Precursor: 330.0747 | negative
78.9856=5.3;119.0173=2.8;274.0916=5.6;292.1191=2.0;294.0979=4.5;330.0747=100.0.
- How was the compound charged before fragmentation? [M+Cl]-
- Neutral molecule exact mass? 295.1054
- Give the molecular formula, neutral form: C12H19F2NO3S
- Top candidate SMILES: CS(=O)(=O)C1(CNC(=O)C2CCCC(F)(F)C2)CC1
- Instrument: Orbitrap ID-X, MSn scans merged into one pseudo-MS2
- Collision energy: stepped or merged NCE 15/20/40/60
